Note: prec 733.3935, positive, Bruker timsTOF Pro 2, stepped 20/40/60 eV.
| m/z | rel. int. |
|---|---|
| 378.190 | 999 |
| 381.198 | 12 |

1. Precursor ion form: [2M+Na]+
2. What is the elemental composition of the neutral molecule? C19H25N5O2
3. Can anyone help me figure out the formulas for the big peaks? 378.190 C19H25N5NaO2+
